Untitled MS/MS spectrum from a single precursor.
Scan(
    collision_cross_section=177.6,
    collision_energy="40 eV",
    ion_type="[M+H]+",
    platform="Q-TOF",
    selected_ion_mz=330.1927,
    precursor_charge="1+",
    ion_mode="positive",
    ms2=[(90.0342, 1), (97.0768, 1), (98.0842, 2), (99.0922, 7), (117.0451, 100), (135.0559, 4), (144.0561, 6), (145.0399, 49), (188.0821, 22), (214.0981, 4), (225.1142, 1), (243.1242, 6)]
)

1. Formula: C17H23N5O2
2. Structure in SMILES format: CC(C)NC(=O)CN1CCN(C(=O)c2ccc3cc[nH]c3n2)CC1
